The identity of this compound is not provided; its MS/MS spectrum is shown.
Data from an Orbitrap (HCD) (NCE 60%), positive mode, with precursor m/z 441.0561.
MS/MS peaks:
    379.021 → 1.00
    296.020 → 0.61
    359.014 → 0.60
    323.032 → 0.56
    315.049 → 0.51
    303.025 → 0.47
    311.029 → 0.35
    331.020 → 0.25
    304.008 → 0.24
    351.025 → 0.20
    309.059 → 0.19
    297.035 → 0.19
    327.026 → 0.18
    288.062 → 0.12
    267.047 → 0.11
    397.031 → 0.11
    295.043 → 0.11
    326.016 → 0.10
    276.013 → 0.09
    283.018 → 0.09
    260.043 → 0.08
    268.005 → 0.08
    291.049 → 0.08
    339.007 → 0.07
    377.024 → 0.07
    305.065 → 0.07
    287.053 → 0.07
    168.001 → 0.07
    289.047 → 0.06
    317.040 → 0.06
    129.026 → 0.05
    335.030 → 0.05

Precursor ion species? [M+H]+. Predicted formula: C18H12ClF3N4O4. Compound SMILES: Nc1nc(-n2cc(C(=O)O)c(=O)c3cc(F)c(N4CC(O)C4)c(Cl)c32)c(F)cc1F. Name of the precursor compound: Delafloxacin.
